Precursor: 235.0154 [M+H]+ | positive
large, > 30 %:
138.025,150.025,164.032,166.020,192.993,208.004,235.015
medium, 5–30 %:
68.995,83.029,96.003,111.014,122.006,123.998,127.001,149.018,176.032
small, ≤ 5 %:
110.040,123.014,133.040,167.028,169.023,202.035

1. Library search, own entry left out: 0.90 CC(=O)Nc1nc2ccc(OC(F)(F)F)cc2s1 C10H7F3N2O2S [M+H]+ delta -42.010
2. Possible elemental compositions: C5H6F4N2O2S (-2.1 ppm), C7H8Cl2N4O (+2.6 ppm), C8H5F3N2OS (+2.8 ppm), C6H8ClN4O2P (+3.3 ppm), C5H7ClN6OS (-4.0 ppm); 15 CHNOPSFCl formulas within 5 ppm
3. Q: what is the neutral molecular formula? C8H5F3N2OS
4. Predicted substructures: benzene ring, thiazole, trifluoromethyl
5. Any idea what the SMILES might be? Nc1nc2ccc(OC(F)(F)F)cc2s1
6. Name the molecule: riluzole
7. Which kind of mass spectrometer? Orbitrap ID-X
8. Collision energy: 60% (normalized)
